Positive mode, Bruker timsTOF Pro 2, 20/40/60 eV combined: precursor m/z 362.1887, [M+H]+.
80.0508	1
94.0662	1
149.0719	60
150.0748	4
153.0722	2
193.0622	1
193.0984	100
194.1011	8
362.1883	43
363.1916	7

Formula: C19H24FN3O3
Precursor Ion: C19H25FN3O3+
Smiles: COc1cccc(CCNC(=O)c2nn(C)c3c2CC(C)OC3C)c1F
